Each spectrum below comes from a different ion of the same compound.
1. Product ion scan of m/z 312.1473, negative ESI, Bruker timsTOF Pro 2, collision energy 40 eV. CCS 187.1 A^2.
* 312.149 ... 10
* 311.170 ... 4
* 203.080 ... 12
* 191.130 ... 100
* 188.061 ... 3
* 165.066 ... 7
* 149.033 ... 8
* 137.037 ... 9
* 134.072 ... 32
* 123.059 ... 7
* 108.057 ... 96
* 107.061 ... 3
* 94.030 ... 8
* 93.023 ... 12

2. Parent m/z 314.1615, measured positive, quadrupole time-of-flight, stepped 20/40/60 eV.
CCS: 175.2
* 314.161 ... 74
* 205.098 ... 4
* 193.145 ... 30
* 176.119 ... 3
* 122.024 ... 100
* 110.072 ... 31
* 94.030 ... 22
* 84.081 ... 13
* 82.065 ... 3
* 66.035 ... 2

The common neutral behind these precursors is 313.1546 from 312.1473 as [M-H]-, 313.1542 from 314.1615 as [M+H]+.
- So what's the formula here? C16H19N5O2
- Fragment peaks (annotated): from the [M+H]+ precursor, 193.145 C10H17N4+; 122.024 C6H4NO2+; 110.072 C5H8N3+; 94.030 C5H4NO+; 84.081 C5H10N+
- Which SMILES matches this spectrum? C1(Nc2ccc(C)nn2)CCN(C(=O)c2ccc(O)nc2)CC1
